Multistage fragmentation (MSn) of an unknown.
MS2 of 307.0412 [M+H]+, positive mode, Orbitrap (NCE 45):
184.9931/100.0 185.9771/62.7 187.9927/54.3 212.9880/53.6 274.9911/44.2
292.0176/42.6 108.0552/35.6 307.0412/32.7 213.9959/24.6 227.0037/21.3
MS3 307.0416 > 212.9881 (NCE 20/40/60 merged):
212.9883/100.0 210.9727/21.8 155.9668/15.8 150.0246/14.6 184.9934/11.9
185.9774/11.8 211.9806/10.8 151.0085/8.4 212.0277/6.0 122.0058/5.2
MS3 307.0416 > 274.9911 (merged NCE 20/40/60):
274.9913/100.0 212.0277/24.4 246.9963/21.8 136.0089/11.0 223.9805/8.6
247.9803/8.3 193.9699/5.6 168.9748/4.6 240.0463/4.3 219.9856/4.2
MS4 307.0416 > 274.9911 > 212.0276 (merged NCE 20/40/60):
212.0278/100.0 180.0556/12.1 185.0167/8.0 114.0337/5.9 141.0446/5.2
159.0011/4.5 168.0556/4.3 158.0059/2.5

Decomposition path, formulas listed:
C13H12ClN4OS+ -(C5H6N2)-> C8H6ClN2OS+
C13H12ClN4OS+ -(CH6N)-> C12H6ClN3OS+
Which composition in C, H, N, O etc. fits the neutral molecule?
C13H11ClN4OS
What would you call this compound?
7-chloro-4-methoxy-N-[(pyrimidin-2-yl)methyl]-1,3-benzothiazol-2-amine
Candidate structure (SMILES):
COc1ccc(Cl)c2sc(NCc3ncccn3)nc12
